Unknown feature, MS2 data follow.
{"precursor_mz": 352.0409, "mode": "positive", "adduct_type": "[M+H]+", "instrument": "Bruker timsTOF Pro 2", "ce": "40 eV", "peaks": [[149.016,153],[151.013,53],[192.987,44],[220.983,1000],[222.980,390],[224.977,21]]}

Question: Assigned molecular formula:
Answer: C16H14ClNO4S
Question: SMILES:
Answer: O=C(O)C1CN(C(=O)c2ccc(-c3cccc(Cl)c3)s2)CCO1
